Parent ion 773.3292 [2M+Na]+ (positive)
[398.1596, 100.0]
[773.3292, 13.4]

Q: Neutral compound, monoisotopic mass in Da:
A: 375.1695
Q: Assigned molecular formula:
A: C21H21N5O2
Q: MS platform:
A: Bruker timsTOF Pro 2
Q: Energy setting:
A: 20 eV
Q: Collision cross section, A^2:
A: 277.2
